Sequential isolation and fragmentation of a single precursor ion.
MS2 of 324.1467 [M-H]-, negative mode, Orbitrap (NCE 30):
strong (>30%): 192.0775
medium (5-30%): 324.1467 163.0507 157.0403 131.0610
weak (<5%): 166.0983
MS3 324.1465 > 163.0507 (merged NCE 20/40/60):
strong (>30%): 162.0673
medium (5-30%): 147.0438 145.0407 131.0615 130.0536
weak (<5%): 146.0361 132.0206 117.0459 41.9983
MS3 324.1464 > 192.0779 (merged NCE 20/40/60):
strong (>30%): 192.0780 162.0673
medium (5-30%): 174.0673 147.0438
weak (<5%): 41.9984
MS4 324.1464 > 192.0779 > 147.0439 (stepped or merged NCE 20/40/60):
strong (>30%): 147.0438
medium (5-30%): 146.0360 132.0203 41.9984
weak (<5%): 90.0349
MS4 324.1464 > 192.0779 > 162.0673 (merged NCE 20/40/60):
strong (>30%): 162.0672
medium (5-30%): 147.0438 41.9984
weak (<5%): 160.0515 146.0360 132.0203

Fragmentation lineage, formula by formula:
C17H18N5O2- -(C9H11N3)-> C8H7N2O2-
C17H18N5O2- -(C8H8N2)-> C9H10N3O2- -(C2H5O)-> C7H5N3O-
C17H18N5O2- -(C8H8N2)-> C9H10N3O2- -(CH2O)-> C8H8N3O-
1. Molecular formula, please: C17H19N5O2
2. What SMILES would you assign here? O=C(Cc1ccc2cn[nH]c2c1)Nc1cc(C2CCOCC2)[nH]n1
